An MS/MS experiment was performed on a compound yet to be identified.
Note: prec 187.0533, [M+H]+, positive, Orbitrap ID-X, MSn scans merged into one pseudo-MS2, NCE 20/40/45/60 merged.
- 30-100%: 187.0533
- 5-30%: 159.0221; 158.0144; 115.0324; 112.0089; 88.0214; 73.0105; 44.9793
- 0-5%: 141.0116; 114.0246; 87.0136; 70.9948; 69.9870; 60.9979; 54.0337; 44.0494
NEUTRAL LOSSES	C2H4 (ethylene) to 159.0221
FORMULA	C7H10N2O2S
SMILES	CCNc1nc(C)c(C(=O)O)s1
